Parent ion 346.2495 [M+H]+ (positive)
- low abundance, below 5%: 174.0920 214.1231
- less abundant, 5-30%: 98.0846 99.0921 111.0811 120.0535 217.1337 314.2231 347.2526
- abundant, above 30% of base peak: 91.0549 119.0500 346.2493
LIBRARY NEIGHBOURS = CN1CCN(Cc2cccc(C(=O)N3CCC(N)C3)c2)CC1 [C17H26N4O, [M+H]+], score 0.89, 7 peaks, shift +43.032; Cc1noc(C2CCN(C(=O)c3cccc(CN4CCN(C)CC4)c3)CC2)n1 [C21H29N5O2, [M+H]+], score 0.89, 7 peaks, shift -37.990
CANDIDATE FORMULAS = C13H31N9S (-0.3 ppm), C20H31N3O2 (+1.7 ppm), C15H31F4N3O (+5.5 ppm), C13H28FN9O (+6.2 ppm), C17H32F5N (-9.5 ppm); 15 CHNOPSFCl formulas within 10 ppm
FORMULA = C20H31N3O2
FRAGMENTS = 314.2231 C19H28N3O+; 217.1337 C13H17N2O+; 214.1231 C14H16NO+; 119.0500 C8H7O+; 111.0811 C7H11O+; 99.0921 C5H11N2+; 98.0846 C5H10N2+; 91.0549 C7H7+
SMILES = C1(OC)CCCCC1NC(=O)c1cccc(CN2CCN(C)CC2)c1
INSTRUMENT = Bruker timsTOF Pro 2
COLLISION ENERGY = stepped 20/40/60 eV
CCS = 195.5
